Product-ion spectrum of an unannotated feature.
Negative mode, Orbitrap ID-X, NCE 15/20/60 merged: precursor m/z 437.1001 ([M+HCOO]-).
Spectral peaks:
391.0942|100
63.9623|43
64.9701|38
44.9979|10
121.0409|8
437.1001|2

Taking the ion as [M+HCOO]-, the neutral mass is 437.1001 - 44.9982 = 392.1019 Da.
There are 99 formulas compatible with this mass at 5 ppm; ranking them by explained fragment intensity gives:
C14H22ClFN6S2 -0.2 ppm, 100%
C16H19F3N2O4S +0.3 ppm, 100%
C22H20N2OS2 +0.5 ppm, 100%
C14H16N8O4S +1.0 ppm, 100%
Tied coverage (C16H19F3N2O4S / C22H20N2OS2). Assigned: C16H19F3N2O4S | +0.3 ppm | RDBE 7
Main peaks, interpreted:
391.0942 C16H18F3N2O4S-, loss of formic acid from the adduct (CH2O2)
121.0409 C6H5N2O-, loss of C11H15F3O5S
64.9701 HO2S-, loss of C17H19F3N2O4
63.9623 O2S-, loss of C17H20F3N2O4
Annotated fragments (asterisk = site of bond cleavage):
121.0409 *NCc1ccc(O*)nc1
Answer: C16H19F3N2O4S, c1nc(OCC(F)(F)F)ccc1CNC(=O)C1CC12CCS(=O)(=O)CC2
